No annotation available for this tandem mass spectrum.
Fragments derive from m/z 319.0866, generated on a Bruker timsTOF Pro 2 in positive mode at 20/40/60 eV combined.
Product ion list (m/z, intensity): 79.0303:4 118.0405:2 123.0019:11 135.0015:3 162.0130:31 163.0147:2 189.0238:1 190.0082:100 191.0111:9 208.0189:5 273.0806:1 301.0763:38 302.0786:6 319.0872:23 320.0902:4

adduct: [M+H]+
formula: C14H14N4O3S
smiles: O=C(O)C1CCCN(C(=O)c2csc(-c3ncccn3)n2)C1
